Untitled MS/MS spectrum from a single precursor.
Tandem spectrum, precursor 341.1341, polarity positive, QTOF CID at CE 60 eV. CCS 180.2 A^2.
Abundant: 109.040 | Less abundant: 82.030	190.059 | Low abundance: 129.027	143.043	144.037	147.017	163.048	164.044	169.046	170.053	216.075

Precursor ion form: [M+H]+. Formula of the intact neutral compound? C14H15F3N6O. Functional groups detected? amide; aniline nitrogen; piperazine; pyrazole; pyrimidine; trifluoromethyl. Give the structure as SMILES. Cc1[nH]ncc1C(=O)N1CCN(c2nccc(C(F)(F)F)n2)CC1.
